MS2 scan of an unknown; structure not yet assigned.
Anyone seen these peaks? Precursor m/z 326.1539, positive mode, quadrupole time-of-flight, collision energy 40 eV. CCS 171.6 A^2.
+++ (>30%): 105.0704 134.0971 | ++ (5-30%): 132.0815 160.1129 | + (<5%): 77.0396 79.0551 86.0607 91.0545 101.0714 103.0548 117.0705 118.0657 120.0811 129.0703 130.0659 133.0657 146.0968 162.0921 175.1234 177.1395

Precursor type [M+H]+; M(neutral) = 326.1539 - 1.0073 = 325.1466 Da.
Of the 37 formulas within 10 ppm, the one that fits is C15H23N3O3S (+1.9 ppm, RDBE 6).
Formulas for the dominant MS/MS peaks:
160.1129 C11H14N+, loss of C4H10N2O3S
134.0971 C9H12N+, loss of C6H12N2O3S
132.0815 C9H10N+, loss of C6H14N2O3S
105.0704 C8H9+, loss of C7H15N3O3S
91.0545 C7H7+, loss of C8H17N3O3S; benzyl/tropylium
86.0607 C4H8NO+, loss of C11H16N2O2S
Q: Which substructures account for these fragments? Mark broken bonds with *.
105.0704 *C(*)Cc1ccccc1
91.0545 *Cc1ccccc1
86.0607 *CCCNC(*)=O
Everything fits CC(C)NS(=O)(=O)N1CCCNC(=O)C1Cc1ccccc1, a C15H23N3O3S molecule.
